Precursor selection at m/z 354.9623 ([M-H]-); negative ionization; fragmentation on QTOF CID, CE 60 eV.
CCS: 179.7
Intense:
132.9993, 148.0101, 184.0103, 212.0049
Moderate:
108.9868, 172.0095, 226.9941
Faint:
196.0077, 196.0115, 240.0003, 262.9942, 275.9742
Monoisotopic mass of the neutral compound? 355.9692
Which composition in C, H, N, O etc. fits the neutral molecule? C13H9ClN2O4S2
Exercise: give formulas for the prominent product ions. 212.0049 C11H4N2OS-; 148.0101 C7H4N2S-; 132.9993 C7H3NS-
What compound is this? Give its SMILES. CS(=O)(=O)c1ccc2nc(NC(=O)c3ccc(Cl)o3)sc2c1
